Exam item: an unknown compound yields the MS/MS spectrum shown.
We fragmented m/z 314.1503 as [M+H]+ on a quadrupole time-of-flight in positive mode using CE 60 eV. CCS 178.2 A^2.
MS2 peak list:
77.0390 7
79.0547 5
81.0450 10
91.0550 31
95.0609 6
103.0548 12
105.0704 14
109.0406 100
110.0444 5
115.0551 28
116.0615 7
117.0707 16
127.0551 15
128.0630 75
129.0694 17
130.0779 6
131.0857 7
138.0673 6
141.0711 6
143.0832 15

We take [M+H]+, so the intact neutral weighs 314.1503 - 1.0073 = 313.1430 Da.
35 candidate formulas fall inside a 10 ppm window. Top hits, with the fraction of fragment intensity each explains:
C17H19N3O3 +1.2 ppm, 92%
C11H20N7O2P +4.5 ppm, 92%
C10H16FN9O2 +6.1 ppm, 92%
Tied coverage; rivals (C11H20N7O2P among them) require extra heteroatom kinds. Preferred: C17H19N3O3, +1.2 ppm, RDBE 10.
Annotated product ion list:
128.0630 C10H8+, loss of C7H12N3O3
127.0551 C10H7+, loss of C7H13N3O3
117.0707 C9H9+, loss of C8H11N3O3
115.0551 C9H7+, loss of C8H13N3O3
109.0406 C5H5N2O+, loss of C12H15NO2
105.0704 C8H9+, loss of C9H11N3O3
103.0548 C8H7+, loss of C9H13N3O3
91.0550 C7H7+, loss of C10H13N3O3
81.0450 C4H5N2+, loss of C13H15NO3
Candidate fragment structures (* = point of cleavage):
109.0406 *C(=O)c1ccnn1C
81.0450 *c1ccnn1C
Compound: 1-(1-methyl-1H-pyrazole-5-carbonyl)-4-phenylpiperidine-4-carboxylic acid. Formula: C17H19N3O3. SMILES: Cn1nccc1C(=O)N1CCC(C(=O)O)(c2ccccc2)CC1.
